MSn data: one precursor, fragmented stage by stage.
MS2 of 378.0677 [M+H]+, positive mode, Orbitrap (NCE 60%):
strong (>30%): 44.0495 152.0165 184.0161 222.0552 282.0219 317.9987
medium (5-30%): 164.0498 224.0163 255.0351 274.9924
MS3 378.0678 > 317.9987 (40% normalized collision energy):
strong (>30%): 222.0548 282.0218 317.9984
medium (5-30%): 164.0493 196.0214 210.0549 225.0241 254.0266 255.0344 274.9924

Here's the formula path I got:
C17H17ClN3O3S+ -(C2H8N2)-> C15H9ClNO3S+
1. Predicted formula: C17H16ClN3O3S
2. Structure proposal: CN1CCc2c(sc3c2C(=O)NC(c2cc4c(cc2Cl)OCO4)N3)C1
